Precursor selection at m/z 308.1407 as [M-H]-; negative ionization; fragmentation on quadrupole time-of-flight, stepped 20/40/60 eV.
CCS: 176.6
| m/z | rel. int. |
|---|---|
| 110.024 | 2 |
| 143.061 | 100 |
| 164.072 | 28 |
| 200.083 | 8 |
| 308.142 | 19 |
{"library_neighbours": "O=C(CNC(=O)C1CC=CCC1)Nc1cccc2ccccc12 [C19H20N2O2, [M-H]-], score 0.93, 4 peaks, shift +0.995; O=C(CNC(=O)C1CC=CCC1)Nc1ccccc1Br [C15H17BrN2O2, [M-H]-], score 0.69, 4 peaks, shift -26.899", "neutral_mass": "309.1477", "candidate_formulas": "C18H19N3O2 (+0.8 ppm), C15H20FN3O3 (-2.9 ppm), C17H24ClNO2 (-5.1 ppm); 26 CHNOPSFCl formulas within 10 ppm", "formula": "C18H19N3O2", "smiles": "O=C(CNC(=O)C1CC=CCC1)Nc1cccc2cccnc12"}
